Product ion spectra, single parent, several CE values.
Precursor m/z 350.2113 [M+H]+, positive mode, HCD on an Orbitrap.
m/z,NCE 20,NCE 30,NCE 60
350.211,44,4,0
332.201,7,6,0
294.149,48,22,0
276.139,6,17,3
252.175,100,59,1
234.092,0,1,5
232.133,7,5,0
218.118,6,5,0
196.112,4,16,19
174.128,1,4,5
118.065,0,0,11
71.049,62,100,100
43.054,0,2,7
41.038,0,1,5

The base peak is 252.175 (C18H22N+) when the collision energy is low and 71.049 (C4H7O+) when it is high.
{"fragments": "294.149 C19H20NO2+, 276.139 C19H18NO+, 252.175 C18H22N+, 196.112 C14H14N+, 118.065 C8H8N+, 71.049 C4H7O+", "formula": "C23H27NO2", "smiles": "CC1(c2ccccc2)CC(C)(C)N(C(=O)C2CCCO2)c2ccccc21"}
